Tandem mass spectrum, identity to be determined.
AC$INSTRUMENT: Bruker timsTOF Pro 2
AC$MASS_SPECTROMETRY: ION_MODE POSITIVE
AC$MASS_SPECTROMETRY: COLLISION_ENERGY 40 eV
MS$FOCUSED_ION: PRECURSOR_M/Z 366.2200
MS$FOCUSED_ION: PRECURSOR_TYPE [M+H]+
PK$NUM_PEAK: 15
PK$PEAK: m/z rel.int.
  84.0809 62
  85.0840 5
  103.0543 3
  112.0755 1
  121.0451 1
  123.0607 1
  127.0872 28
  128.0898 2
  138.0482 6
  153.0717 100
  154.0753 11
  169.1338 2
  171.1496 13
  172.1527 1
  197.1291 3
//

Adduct [M+H]+ -> M = 366.2200 - 1.0073 = 365.2127 Da
Candidates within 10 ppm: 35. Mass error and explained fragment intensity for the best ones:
C11H27N9O5 -2.2 ppm, 95%
C19H28FN3O3 +3.4 ppm, 97%
C15H27N9S +4.7 ppm, 95%
In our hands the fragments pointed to C19H28FN3O3: +3.4 ppm, RDBE 7.
Working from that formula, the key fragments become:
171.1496 C9H19N2O+, loss of C10H10FNO2
153.0717 C9H10FO+, loss of C10H19N3O2
127.0872 C6H11N2O+, loss of C13H18FNO2
84.0809 C5H10N+, loss of C14H19FN2O3
Which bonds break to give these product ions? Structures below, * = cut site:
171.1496 *N1CCCC1CN1CCOCC1
153.0717 *C(C)c1ccc(OC)c(F)c1
127.0872 *CC1CCCN1C(=O)N*
84.0809 *CC1CCCN1*
Verdict: O(C)c1ccc(C(C)NC(=O)N2CCCC2CN2CCOCC2)cc1F (formula C19H28FN3O3).
